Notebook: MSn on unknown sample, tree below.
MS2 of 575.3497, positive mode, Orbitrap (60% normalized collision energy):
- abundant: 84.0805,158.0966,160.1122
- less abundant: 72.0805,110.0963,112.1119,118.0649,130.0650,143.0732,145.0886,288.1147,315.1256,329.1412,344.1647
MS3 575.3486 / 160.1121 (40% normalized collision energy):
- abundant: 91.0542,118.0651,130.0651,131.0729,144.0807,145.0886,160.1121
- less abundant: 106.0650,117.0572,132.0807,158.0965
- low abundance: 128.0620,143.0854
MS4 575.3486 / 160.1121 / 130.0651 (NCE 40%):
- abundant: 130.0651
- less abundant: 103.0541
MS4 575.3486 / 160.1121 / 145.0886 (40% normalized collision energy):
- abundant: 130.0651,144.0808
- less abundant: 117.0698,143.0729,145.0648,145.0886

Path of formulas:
C36H43N6O+, minus C25H29N5O gives C11H14N+, minus C2H6 gives C9H8N+
C36H43N6O+, minus C25H29N5O gives C11H14N+, minus CH3 gives C10H11N+
Precursor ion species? [M+H]+. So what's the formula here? C36H42N6O. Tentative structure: Cc1cn(CCN2CCN(c3ccccc3-c3cc(C#N)cc(C(=O)NCCCN4CCCC4)c3)CC2)c2ccccc12.
